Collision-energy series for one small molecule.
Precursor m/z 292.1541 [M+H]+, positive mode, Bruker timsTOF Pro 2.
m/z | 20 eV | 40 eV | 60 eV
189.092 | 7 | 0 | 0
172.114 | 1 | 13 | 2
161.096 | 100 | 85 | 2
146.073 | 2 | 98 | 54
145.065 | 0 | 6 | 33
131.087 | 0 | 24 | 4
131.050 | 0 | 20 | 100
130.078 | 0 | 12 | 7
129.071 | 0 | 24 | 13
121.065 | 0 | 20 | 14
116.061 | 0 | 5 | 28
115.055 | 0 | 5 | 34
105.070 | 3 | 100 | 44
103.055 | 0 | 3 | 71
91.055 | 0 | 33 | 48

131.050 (C9H7O+) becomes the base peak at high energy, while 161.096 (C11H13O+) holds that role at low energy.
{"fragments": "172.114 C12H14N+; 161.096 C11H13O+; 146.073 C10H10O+; 145.065 C10H9O+; 131.087 C10H11+; 131.050 C9H7O+; 130.078 C10H10+; 129.071 C10H9+", "formula": "C16H21NO4", "smiles": "COc1cc(C2(C(=O)N(C)C(C)C(=O)O)CC2)ccc1C"}
